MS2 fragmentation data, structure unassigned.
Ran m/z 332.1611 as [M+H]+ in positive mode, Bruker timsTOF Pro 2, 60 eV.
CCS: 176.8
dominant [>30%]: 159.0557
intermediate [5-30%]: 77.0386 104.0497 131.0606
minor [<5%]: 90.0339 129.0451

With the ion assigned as [M+H]+, the free molecule has mass 332.1611 - 1.0073 = 331.1538.
Of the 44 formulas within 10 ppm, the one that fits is C17H21N3O4 (+1.9 ppm, RDBE 9).
Consistent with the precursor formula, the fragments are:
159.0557 C9H7N2O+, loss of C8H15NO3
131.0606 C8H7N2+, loss of C9H15NO4
104.0497 C7H6N+, loss of C10H16N2O4
77.0386 C6H5+, loss of C11H17N3O4; phenyl
The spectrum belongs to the C17H21N3O4 compound Cn1nc(C(=O)N(CCC(=O)O)CC2CCCO2)c2ccccc21.
